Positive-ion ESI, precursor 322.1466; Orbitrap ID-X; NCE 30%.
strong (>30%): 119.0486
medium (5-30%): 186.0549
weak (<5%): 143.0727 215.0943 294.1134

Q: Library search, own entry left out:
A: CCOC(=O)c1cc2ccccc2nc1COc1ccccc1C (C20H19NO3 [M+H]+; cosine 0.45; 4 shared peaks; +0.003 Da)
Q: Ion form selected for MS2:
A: [M+H]+
Q: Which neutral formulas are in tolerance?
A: C12H24ClN5OS (+1.0 ppm), C17H23NO3S (-1.7 ppm), C10H23N7OS2 (-3.8 ppm), C17H21ClFN3 (-4.6 ppm); 16 CHNOPSFCl formulas within 5 ppm
Q: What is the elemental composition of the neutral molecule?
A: C17H23NO3S
Q: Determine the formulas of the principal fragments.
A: 143.0727 C10H9N+; 119.0486 C8H7O+
Q: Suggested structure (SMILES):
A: Cc1ccccc1C(=O)N1CC(S(=O)(=O)C2CCCCC2)C1
